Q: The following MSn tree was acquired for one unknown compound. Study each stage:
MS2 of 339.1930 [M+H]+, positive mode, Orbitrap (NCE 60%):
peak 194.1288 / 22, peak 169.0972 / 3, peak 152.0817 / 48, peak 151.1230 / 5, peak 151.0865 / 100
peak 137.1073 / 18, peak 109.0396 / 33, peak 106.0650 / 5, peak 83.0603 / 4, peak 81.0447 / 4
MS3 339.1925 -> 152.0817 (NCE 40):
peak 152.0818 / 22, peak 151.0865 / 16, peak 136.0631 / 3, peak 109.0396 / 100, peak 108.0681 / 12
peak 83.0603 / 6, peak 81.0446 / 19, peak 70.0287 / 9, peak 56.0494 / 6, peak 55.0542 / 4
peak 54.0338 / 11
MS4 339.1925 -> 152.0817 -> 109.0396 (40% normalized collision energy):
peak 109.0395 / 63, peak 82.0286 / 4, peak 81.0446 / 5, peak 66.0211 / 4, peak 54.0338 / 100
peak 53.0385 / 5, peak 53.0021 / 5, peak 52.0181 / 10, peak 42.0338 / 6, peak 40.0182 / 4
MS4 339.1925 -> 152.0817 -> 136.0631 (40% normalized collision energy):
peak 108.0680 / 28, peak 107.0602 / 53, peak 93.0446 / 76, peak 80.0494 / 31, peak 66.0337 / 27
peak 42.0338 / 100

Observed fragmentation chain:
C18H23N6O+ -(C11H13N3)-> C7H10N3O+ -(C2H5N)-> C5H5N2O+
C18H23N6O+ -(C11H13N3)-> C7H10N3O+ -(H2N)-> C7H8N2O+
FORMULA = C18H22N6O
SMILES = CC(C)c1cc(C(=O)NCCn2cc(-c3ccccc3)nn2)n(C)n1
